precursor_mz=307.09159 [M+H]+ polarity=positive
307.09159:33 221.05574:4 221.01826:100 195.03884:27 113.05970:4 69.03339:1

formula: C15H15FN2O2S
groups: amide; benzene ring; thiazole; aryl fluoride
smiles: CC1OCCC1C(=O)Nc1ncc(-c2ccc(F)cc2)s1
instrument: Orbitrap ID-X
collision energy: NCE 20
